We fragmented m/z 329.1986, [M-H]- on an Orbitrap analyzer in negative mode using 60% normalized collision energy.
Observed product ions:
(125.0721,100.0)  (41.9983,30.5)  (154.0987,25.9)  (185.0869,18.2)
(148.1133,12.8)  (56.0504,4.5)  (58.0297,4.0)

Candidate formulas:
C18H26N4O2 (+0.9 ppm), C11H26N10S (-1.2 ppm), C15H30ClF3N2 (+2.8 ppm); 13 CHNOPSFCl formulas within 5 ppm
Deduce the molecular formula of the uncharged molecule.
C18H26N4O2
Molecular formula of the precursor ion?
C18H25N4O2-
RDBE:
8
Molecular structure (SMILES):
CC(C)(C)c1ccc(NC(=O)N2CC(N3CCNC(=O)C3)C2)cc1
